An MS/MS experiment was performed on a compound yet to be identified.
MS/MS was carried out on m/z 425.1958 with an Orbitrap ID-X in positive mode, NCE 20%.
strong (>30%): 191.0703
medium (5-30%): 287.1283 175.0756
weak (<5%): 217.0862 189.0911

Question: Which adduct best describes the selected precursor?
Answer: [M+H]+
Question: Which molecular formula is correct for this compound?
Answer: C25H28O6
Question: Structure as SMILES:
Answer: COc1ccc(C=CC(=O)C(C)(C)C(=O)C=Cc2ccc(OC)c(OC)c2)cc1OC
Question: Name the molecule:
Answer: FLLL31
